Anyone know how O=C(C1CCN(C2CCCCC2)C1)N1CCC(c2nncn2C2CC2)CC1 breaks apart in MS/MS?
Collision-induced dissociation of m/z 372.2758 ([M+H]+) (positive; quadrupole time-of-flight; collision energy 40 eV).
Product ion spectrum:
	mz[96.0813]=9 C6H10N+
	mz[98.0607]=7 C5H8NO+
	mz[180.1389]=100 C11H18NO+
	mz[193.1454]=89 C10H17N4+
	mz[205.1457]=12 C11H17N4+
	mz[261.1707]=9 C14H21N4O+
	mz[290.1986]=8 C15H24N5O+
	mz[372.2761]=36 C21H34N5O+
Collision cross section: 189.5
